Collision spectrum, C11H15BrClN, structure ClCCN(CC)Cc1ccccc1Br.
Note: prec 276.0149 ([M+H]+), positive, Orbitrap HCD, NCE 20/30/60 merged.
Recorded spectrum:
89.038:4 90.046:21 106.042:5 168.965:100 276.015:18
